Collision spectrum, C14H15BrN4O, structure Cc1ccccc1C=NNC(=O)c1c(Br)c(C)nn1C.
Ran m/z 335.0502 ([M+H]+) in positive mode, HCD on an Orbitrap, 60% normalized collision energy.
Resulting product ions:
Tall [> 30 %] | 91.0539 [C7H7+],96.0679 [C5H8N2+],174.9865 [C5H8BrN2+],95.0601 [C5H7N2+],118.0648 [C8H8N+]
Medium [5–30 %] | 117.0570 [C8H7N+],200.9657 [C6H6BrN2O+],131.9441
